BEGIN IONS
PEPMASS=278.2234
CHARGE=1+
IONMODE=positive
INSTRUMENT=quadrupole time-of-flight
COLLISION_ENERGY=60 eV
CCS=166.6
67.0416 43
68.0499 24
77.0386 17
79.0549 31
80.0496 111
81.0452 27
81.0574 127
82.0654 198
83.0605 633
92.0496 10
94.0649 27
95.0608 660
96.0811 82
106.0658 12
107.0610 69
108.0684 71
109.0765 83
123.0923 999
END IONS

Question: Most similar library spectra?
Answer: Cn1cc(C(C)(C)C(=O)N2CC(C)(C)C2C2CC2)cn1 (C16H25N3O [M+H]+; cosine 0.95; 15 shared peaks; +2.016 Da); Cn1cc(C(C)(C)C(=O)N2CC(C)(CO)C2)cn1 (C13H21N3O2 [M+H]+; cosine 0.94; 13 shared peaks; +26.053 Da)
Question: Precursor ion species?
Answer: [M+H]+
Question: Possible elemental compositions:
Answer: C16H27N3O (+2.6 ppm), C15H32ClNO (-4.0 ppm), C9H24FN9 (+8.1 ppm), C13H31N3OS (-9.6 ppm); 6 CHNOPSFCl formulas within 10 ppm
Question: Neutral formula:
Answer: C16H27N3O
Question: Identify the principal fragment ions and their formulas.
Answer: 123.0923 C7H11N2+, 83.0605 C4H7N2+, 82.0654 C5H8N+, 81.0574 C5H7N+, 80.0496 C5H6N+
Question: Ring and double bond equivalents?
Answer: 5
Question: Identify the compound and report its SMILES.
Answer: CC(C)C1N(C(=O)C(C)(C)c2cnn(C)c2)CC1(C)C
